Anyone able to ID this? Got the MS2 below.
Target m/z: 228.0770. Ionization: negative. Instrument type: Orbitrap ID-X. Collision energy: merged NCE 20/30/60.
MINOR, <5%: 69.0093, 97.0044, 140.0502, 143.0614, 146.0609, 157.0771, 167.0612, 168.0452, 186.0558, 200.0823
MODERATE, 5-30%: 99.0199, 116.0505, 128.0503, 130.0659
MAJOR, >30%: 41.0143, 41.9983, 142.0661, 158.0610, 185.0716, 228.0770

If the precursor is [M-H]-, then M = 228.0770 + 1.0073 = 229.0843 Da.
The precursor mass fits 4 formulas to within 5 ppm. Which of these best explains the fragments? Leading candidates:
C7H12ClN7 0.0 ppm, 32%
C9H15ClF3N -1.0 ppm, 0%
C7H11F4N3O +2.0 ppm, 33%
C12H11N3O2 -3.7 ppm, 100%
Discriminating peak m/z 158.0610: C12H11N3O2 explains as C10H8NO-; C7H11F4N3O has no candidate.
Taking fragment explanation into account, C12H11N3O2 ranks highest (-3.7 ppm; RDBE 9).
Explaining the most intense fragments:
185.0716 C11H9N2O-, loss of isocyanic acid (CHNO)
158.0610 C10H8NO-, loss of C2H2N2O
142.0661 C10H8N-, loss of C2H2N2O2
130.0659 C9H8N-, loss of C3H2N2O2
99.0199 C3H3N2O2-, loss of C9H7N
41.9983 CNO-, loss of C11H10N2O; cyanate
41.0143 CHN2-, loss of C11H9NO2
What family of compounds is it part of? Indoles and derivatives / Indoles
The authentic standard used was (5R)-2-imino-5-(1H-indol-3-ylmethyl)-5H-1,3-oxazol-4-ol, C12H11N3O2, SMILES NC1=NC(=O)C(Cc2c[nH]c3ccccc23)O1.
The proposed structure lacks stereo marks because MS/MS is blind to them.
